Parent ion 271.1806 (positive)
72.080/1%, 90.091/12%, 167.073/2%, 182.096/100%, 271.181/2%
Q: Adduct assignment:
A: [M+H]+
Q: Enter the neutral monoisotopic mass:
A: 270.1732
Q: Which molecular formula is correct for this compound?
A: C17H22N2O
Q: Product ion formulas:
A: 182.096 C13H12N+, 90.091 C4H12NO+
Q: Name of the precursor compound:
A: UNII-WC177DTO9Q
Q: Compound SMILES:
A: CN(C)CCOC(C)(c1ccccc1)c1ccccn1
Q: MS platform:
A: Orbitrap ID-X
Q: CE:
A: 20% (normalized)
